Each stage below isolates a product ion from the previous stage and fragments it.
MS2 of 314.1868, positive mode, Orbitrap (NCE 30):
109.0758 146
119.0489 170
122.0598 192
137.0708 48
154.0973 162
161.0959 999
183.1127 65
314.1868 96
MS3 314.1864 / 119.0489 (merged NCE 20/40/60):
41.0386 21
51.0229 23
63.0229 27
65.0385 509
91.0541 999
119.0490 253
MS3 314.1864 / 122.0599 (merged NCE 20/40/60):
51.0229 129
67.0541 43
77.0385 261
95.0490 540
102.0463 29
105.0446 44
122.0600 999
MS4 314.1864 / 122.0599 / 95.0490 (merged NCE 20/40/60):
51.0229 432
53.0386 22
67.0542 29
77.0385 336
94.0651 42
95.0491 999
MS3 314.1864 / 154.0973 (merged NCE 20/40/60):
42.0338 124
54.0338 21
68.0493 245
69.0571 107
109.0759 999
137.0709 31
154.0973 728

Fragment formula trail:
C18H24N3O2+, minus C10H17N3O gives C8H7O+
C18H24N3O2+, minus C11H16N2O gives C7H8NO+, minus CHN gives C6H7O+
C18H24N3O2+, minus C11H12O gives C7H12N3O+
{"adduct": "[M+H]+", "formula": "C18H23N3O2", "smiles": "Cc1n[nH]c(C)c1CC(=O)NC1CC(C)(C)Oc2ccccc21"}
